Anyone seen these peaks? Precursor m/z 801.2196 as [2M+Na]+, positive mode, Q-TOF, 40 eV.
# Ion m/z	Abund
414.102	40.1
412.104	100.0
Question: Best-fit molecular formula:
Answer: C19H20ClN3O4
